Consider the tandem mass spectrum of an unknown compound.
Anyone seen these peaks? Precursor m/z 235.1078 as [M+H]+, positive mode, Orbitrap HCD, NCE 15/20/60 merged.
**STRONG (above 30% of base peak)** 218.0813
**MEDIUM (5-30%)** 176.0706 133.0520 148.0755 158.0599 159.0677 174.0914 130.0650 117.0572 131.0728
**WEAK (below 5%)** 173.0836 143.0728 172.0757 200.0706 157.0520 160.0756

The [M+H]+ assignment implies a neutral mass of 235.1078 - 1.0073 = 234.1005 Da.
Candidates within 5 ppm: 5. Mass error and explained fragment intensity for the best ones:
C12H14N2O3 +0.3 ppm, 98%
C10H16F2N2S +1.3 ppm, 45%
C6H15N6O2P +4.8 ppm, 47%
A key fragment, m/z 174.0914, matches C11H12NO+ derived from C12H14N2O3 and has no counterpart in C6H15N6O2P.
Fragment-based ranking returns C12H14N2O3; error = +0.3 ppm, RDBE = 7.
Fragment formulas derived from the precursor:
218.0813 C12H12NO3+, loss of ammonia (H3N)
176.0706 C10H10NO2+, loss of C2H5NO
174.0914 C11H12NO+, loss of CH3NO2
159.0677 C10H9NO+, loss of C2H6NO2
158.0599 C10H8NO+, loss of C2H7NO2
148.0755 C9H10NO+, loss of C3H5NO2
133.0520 C8H7NO+, loss of C4H8NO2
Each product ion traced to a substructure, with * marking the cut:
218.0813 *C(Cc1c[nH]c2ccc(OC)cc12)C(=O)O
174.0914 *C(*)Cc1c[nH]c2ccc(OC)cc12
159.0677 *Cc1c[nH]c2ccc(OC)cc12
158.0599 *Cc1c[nH]c2ccc(OC)cc12
NP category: Amino acids and Peptides > Small peptides > Aminoacids
Which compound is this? 5-Methoxy-dl-tryptophan, C12H14N2O3, SMILES COc1ccc2[nH]cc(CC(N)C(=O)O)c2c1.
Alternative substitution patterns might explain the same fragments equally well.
